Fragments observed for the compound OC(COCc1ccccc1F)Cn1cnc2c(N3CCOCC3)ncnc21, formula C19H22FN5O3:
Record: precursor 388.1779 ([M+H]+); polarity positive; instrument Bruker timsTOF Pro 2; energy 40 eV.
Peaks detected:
388.1789	250
344.1526	68
314.1424	30
278.1258	108
262.1300	35
248.1145	34
234.0994	23
206.1042	259
204.0883	28
162.0778	208
109.0452	999
83.0293	27
